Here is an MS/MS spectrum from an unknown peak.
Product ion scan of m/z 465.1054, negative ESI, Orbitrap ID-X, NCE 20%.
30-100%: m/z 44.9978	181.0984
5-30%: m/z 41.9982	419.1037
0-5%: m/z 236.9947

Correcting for [M+HCOO]-, the parent compound comes out at 465.1054 - 44.9982 = 420.1072 Da.
Elemental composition C21H22ClFN2O2S (-0.6 ppm, RDBE 11), picked from 122 formulas within 5 ppm.
With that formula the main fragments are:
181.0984 C9H13N2O2-, loss of C13H10ClFO2S
41.9982 CNO-, loss of C21H23ClFNO3S; cyanate
We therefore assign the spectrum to CC(=O)NC1CCC(NC(=O)c2c(F)cccc2Sc2ccc(Cl)cc2)CC1, a compound of formula C21H22ClFN2O2S.
